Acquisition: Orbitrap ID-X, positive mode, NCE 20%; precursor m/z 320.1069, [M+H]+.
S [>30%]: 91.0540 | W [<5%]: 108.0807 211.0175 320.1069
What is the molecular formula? C15H17N3O3S
Q: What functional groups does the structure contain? amide; imide; urea; thioether; benzene ring
Elucidated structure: O=C(CN1C(=O)NC2(CCSC2)C1=O)NCc1ccccc1
